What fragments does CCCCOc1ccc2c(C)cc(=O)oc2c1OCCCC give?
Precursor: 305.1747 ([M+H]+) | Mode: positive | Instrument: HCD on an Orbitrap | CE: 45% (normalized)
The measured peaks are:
'103.054' '0.047'; '119.049' '0.028'; '147.044' '0.110' (C9H7O2+); '192.042' '0.084' (C10H8O4+); '193.050' '1.000' (C10H9O4+); '205.050' '0.023' (C11H9O4+); '249.112' '0.162' (C14H17O4+)
